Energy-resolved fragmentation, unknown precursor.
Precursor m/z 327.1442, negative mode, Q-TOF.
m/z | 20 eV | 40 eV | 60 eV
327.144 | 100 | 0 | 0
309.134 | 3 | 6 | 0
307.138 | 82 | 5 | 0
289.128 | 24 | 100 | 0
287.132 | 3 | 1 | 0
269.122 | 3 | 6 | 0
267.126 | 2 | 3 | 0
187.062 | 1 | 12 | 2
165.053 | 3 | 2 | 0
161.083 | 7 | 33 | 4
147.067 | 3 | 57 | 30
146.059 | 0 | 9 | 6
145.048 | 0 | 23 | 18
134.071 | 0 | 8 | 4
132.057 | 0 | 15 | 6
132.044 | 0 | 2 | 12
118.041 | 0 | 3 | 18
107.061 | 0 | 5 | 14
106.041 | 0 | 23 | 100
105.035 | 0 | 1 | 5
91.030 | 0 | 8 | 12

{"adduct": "[M-H]-", "fragments": "307.138 C15H17F2N4O-; 289.128 C12H16F3N4O-; 187.062 C9H7N4O-; 161.083 C8H9N4-; 147.067 C7H7N4-; 145.048 C7H7F2O-; 132.057 C7H6N3-; 118.041 C6H4N3-", "formula": "C15H19F3N4O", "smiles": "Cc1cc2c(NCC3(O)CCCC(C(F)(F)F)C3)nccn2n1"}
